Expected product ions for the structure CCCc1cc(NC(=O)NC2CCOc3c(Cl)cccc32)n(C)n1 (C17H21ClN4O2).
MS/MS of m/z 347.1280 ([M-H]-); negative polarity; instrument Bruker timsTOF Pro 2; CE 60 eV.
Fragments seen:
91.0190 = 0.17 (C6H3O-)
93.0341 = 0.07 (C6H5O-)
94.0403 = 0.14 (C4H4N3-)
109.0766 = 0.02 (C6H9N2-)
123.0796 = 1.00
126.9948 = 0.14 (C6H4ClO-)
136.0870 = 0.11 (C7H10N3-)
138.1033 = 0.21 (C7H12N3-)
154.0052 = 0.03 (C7H5ClNO-)
